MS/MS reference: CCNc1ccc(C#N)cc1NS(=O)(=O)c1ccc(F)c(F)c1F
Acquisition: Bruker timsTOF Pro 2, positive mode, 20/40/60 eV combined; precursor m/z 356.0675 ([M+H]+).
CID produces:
92.0497	3
118.0527	3
119.0606	22
132.0561	4
133.0626	3
146.0717	95
161.0952	100
356.0680	2
Collision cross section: 173.6
